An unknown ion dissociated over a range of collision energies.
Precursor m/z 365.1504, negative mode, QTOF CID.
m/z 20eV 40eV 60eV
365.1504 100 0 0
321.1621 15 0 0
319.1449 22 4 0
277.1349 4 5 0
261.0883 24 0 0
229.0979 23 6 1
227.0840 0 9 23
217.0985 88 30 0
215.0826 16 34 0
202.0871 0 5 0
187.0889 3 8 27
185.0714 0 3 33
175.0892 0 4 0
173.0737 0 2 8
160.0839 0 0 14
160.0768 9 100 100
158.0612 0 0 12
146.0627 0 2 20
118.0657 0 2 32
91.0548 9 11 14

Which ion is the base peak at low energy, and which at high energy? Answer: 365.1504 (C21H21N2O4-) and 160.0768 (C10H10NO-), respectively.
{"adduct": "[M-H]-", "formula": "C21H22N2O4", "smiles": "CC(=O)N1CCc2cc(C(=O)N(CCc3ccccc3)CC(=O)O)ccc21"}
